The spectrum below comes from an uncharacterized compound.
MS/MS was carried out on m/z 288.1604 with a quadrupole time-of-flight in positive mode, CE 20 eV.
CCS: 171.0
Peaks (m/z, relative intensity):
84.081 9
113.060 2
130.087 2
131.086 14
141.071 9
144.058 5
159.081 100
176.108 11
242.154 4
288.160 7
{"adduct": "[M+H]+", "fragments": "176.108 C11H14NO+, 159.081 C11H11O+, 141.071 C11H9+, 131.086 C10H11+, 84.081 C5H10N+", "formula": "C17H21NO3", "rdbe": "8", "smiles": "Cc1ccccc1C1CC1C(=O)NC(C)(C(=O)O)C1CC1"}
